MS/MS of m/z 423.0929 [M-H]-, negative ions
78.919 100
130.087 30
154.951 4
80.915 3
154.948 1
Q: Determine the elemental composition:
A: C19H25BrN2O4
Q: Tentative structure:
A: CCCC(C)(NC(=O)C1CCN(C(=O)c2ccc(Br)cc2)CC1)C(=O)O
Q: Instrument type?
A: Bruker timsTOF Pro 2
Q: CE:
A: 60 eV
Q: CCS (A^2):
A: 205.1
